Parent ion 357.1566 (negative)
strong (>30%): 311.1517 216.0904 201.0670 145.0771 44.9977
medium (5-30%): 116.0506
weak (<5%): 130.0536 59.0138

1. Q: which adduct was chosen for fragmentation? [M+HCOO]-
2. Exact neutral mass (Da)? 312.1586
3. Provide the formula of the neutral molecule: C17H20N4O2
4. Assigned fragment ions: 311.1517 C17H19N4O2-, 216.0904 C12H12N2O2-, 201.0670 C11H9N2O2-, 145.0771 C9H9N2-
5. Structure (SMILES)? CC(=O)Nc1c(OCc2cncn2C)n(C)c2c(C)cccc12
6. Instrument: Orbitrap ID-X, MSn scans merged into one pseudo-MS2
7. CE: NCE 15/20/40/60 merged
